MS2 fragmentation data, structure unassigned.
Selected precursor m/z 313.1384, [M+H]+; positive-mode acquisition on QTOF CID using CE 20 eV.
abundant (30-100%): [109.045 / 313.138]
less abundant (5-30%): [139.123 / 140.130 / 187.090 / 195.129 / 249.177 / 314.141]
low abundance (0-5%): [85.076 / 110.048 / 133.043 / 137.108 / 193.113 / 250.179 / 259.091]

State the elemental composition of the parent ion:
C15H22FN2O2S+
Assign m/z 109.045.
C7H6F+
Which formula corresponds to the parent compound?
C15H21FN2O2S
RDBE:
6
Name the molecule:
1-(cyclopropylmethyl)-4-[(2-fluorophenyl)methanesulfonyl]piperazine
Candidate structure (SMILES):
O=S(=O)(Cc1ccccc1F)N1CCN(CC2CC2)CC1
